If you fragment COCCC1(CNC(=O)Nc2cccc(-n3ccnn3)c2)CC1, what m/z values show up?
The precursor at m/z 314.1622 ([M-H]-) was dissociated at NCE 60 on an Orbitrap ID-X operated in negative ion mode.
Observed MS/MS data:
m/z 90.0348 (I 5) (C6H4N-), m/z 91.0426 (I 9) (C6H5N-), m/z 104.0381 (I 24) (C6H4N2-), m/z 130.0538 (I 100) (C8H6N2-), m/z 131.0615 (I 19) (C8H7N2-), m/z 159.0679 (I 70) (C8H7N4-)
